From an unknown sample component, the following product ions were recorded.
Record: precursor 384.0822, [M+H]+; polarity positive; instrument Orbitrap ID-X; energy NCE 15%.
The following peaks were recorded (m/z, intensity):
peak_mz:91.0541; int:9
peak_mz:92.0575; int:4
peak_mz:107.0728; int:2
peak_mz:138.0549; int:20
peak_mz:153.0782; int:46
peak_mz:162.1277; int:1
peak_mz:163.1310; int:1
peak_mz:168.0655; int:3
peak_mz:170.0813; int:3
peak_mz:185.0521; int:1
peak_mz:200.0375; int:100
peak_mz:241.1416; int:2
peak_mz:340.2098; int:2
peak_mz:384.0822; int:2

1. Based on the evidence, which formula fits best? C16H15F2N3O4S
2. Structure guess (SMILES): COc1ccnc(C[S+]([O-])c2nc3ccc(OC(F)F)cc3[nH]2)c1OC
3. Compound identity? pantoprazole
